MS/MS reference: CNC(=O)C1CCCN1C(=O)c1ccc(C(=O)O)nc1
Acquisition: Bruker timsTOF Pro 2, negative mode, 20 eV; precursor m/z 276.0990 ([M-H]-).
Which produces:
>30%:
125.035 / 175.088 / 276.099
5-30%:
78.033 / 96.045 / 121.040 / 122.025 / 135.057 / 147.057 / 148.079 / 153.067 / 173.072 / 201.065 / 232.111 / 245.060
CCS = 178.4
